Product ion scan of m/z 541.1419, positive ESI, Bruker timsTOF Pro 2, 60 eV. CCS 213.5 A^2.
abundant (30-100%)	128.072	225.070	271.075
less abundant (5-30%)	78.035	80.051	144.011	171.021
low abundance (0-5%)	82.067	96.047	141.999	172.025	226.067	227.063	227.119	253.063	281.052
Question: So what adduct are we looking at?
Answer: [2M+H]+
Question: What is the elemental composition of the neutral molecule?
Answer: C11H14N2O4S
Question: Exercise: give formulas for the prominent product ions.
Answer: 253.063 C11H13N2O3S+, 171.021 C6H7N2O2S+, 144.011 C5H6NO2S+, 128.072 C6H10NO2+, 82.067 C5H8N+, 78.035 C5H4N+
Question: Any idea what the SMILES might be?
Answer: O=C(O)C1CCCN(S(=O)(=O)c2cccnc2)C1
